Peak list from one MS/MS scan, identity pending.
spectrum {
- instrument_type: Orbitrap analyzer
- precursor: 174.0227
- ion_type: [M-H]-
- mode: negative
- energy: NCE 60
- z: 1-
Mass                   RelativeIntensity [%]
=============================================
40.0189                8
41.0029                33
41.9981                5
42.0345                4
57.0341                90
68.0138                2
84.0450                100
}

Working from [M-H]-: M = 174.0227 + 1.0073 = 175.0300 Da.
Of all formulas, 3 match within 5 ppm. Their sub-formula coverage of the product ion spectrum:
C6H9NO3S -1.9 ppm, 100%
C7H2FN5 +3.2 ppm, 0%
C4H3F2N5O -3.4 ppm, 20%
Second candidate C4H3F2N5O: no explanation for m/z 84.0450. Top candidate C6H9NO3S: C4H6NO-.
The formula C6H9NO3S best accounts for the observed fragments, at -1.9 ppm and RDBE 3.
Which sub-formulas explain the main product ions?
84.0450 C4H6NO-, loss of C2H2O2S
57.0341 C3H5O-, loss of C3H3NO2S
41.9981 CNO-, loss of C5H8O2S; cyanate
41.0029 C2HO-, loss of C4H7NO2S
40.0189 C2H2N-, loss of C4H6O3S
Compound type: Amino acids, peptides, and analogues
Identity: 3-acetylthiazolidine-4-carboxylic acid, C6H9NO3S, structure CC(=O)N1CSCC1C(=O)O.
